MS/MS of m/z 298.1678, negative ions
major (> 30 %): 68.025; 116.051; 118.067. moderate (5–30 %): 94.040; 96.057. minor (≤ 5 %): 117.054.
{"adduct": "[M-H]-", "formula": "C16H21N5O", "precursor_ion": "C16H20N5O-", "fragments": "118.067 C8H8N-, 116.051 C8H6N-, 96.057 C4H6N3-, 94.040 C4H4N3-, 68.025 C2H2N3-", "smiles": "CC(CNC(=O)C(C)n1cncn1)N1CCc2ccccc21", "instrument": "Bruker timsTOF Pro 2", "collision_energy": "40 eV", "ccs": "175.5"}
